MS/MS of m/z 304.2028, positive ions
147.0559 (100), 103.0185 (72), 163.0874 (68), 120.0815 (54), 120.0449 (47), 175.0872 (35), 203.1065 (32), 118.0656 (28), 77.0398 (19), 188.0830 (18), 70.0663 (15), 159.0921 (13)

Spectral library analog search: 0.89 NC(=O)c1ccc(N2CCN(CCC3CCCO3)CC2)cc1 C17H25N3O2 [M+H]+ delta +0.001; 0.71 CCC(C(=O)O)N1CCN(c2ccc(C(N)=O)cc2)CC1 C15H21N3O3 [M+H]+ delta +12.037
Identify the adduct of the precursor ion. [M+H]+
What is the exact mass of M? 303.1947
Which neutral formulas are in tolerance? C14H26FN3O3 (-1.0 ppm), C17H25N3O2 (+2.8 ppm), C16H30ClNO2 (-3.2 ppm), C12H26ClN7 (+5.6 ppm), C14H29N3O2S (-8.3 ppm); 11 CHNOPSFCl formulas within 10 ppm
Proposed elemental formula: C17H25N3O2
Which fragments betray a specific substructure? 77.0398 = phenyl
2D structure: NC(=O)c1ccc(N2CCN(CC3CCCOC3)CC2)cc1
Instrument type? Bruker timsTOF Pro 2
Energy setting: 60 eV
Collision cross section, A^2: 179.3
